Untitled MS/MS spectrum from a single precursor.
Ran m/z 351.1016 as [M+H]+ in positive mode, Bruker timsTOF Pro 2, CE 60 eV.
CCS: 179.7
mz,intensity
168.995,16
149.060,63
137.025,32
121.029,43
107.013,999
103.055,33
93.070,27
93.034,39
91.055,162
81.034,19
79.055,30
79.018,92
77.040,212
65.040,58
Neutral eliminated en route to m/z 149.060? C7H10N2O3S
Are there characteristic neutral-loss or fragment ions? 77.040 = phenyl
Elemental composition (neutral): C16H18N2O5S
Which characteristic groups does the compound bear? aniline nitrogen, sulfonamide, benzene ring
Give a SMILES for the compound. Cc1noc(C2CC2)c1NS(=O)(=O)c1ccc2c(c1)OCCCO2
